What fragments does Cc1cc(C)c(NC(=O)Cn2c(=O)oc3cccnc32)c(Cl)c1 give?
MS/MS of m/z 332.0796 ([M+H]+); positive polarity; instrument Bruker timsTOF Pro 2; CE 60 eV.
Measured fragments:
above 30% of base peak: 78.0341, 132.0814. 5-30%: 103.0549, 105.0716, 117.0577, 133.0898, 152.0282, 168.0582.
